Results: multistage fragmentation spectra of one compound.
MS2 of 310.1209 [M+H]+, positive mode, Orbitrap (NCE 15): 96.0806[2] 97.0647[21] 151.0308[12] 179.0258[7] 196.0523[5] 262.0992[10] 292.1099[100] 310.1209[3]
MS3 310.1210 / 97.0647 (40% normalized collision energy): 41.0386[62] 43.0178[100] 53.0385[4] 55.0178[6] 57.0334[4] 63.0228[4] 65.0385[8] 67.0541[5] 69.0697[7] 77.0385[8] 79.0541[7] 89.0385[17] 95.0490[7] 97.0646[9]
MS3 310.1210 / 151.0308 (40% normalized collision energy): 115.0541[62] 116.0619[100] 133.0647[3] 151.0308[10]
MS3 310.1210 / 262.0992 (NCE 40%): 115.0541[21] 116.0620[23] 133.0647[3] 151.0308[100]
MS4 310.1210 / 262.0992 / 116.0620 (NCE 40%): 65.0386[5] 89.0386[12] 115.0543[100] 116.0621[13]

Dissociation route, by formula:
C16H21ClNO3+, minus C10H12ClNO2 gives C6H9O+
C16H21ClNO3+, minus C7H13NO3 gives C9H8Cl+
C16H21ClNO3+, minus CH4O2 gives C15H17ClNO+, minus C6H9ClNO gives C9H8+
- MolecularFormula: C16H20ClNO3
- Report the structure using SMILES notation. O=C(NCC1(O)CCOCC1)C1(c2ccc(Cl)cc2)CC1
